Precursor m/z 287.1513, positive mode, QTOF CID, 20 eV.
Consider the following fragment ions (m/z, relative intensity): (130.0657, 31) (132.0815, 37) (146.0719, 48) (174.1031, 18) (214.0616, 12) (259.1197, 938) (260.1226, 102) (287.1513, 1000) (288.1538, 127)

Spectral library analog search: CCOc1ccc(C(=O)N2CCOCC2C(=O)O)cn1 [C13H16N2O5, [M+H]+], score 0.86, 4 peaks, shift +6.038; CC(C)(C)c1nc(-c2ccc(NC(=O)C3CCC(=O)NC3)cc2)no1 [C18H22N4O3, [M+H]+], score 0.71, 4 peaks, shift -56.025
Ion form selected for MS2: [M+H]+
Which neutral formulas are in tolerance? C15H18N4O2 (+3.7 ppm), C11H24ClFN2O3 (-6.7 ppm), C10H16F2N8 (-9.0 ppm); 23 CHNOPSFCl formulas within 10 ppm
Formula: C15H18N4O2
Substructures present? amide; pyridine
Canonical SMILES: CCNC(=O)Cc1nc(C2(c3ccncc3)CCC2)no1
